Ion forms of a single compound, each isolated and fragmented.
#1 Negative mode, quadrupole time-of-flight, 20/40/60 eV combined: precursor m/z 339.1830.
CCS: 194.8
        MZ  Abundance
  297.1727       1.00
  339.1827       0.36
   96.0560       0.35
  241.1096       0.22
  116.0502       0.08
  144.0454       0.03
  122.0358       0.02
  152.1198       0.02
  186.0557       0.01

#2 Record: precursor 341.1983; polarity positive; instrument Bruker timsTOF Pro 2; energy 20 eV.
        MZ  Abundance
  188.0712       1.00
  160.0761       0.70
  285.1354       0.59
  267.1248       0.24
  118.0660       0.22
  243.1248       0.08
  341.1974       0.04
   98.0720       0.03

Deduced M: 340.1903 from 339.1830 as [M-H]-, 340.1910 from 341.1983 as [M+H]+.
1. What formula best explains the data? C19H24N4O2
2. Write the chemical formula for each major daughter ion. from the [M+H]+ precursor, 285.1354 C15H17N4O2+; 267.1248 C15H15N4O+; 188.0712 C11H10NO2+; 160.0761 C10H10NO+; 118.0660 C8H8N+
3. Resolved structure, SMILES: CC(=O)N1c2ccccc2CC1C(=O)Nc1cc(C)nn1C(C)(C)C
